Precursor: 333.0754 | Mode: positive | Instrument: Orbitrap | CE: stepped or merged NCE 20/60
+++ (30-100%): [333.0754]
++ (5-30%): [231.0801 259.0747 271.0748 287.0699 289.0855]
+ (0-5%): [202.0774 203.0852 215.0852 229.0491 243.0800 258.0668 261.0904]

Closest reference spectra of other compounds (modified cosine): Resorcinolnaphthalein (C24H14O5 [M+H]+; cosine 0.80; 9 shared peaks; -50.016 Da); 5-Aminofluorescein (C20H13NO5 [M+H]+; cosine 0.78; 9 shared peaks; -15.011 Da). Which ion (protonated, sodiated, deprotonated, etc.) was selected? [M+H]+. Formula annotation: C20H12O5. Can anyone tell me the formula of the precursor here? C20H13O5+. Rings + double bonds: 15. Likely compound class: Organoheterocyclic compounds > Benzopyrans > 1-benzopyrans. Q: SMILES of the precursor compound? O=C1OC2(c3ccc(O)cc3Oc3cc(O)ccc32)c2ccccc21. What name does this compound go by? fluorescein.
